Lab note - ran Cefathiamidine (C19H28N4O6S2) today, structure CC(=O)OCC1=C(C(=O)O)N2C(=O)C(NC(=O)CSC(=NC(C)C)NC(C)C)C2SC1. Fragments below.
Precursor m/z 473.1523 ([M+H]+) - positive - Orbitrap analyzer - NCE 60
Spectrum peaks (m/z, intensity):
**+++ [above 30% of base peak]** 117.0115 159.0586 43.0289 58.0648
**++ [5-30%]** 85.0757 156.0112 159.0949 201.1058 60.0805 141.0116 124.0213 82.0284 100.0213
**+ [below 5%]** 116.0163 59.9899 112.0391 127.1226 128.0163 161.1107 152.0164
